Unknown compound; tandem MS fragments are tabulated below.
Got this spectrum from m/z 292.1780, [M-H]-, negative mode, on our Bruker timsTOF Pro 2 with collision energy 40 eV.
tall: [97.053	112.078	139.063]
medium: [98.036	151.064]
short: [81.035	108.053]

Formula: C14H23N5O2
Smiles: CCn1cnnc1CNC(=O)CCNC(=O)C1CCCC1
